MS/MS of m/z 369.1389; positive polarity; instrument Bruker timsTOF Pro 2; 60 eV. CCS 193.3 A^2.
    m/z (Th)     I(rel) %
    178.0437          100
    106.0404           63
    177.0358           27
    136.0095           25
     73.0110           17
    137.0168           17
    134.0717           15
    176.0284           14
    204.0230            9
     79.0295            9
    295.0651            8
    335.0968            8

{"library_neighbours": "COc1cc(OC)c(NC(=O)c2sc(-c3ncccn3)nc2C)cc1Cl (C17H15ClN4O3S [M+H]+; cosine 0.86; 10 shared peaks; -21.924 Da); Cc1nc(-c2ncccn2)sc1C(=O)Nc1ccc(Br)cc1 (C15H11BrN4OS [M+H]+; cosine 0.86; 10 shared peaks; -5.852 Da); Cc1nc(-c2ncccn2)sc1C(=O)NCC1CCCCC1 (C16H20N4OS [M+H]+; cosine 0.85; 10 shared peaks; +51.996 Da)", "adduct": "[M+H]+", "neutral_mass": "368.1307", "formula": "C19H20N4O2S", "smiles": "Cc1nc(-c2ncccn2)sc1C(=O)Nc1cc(C(C)(C)C)ccc1O"}
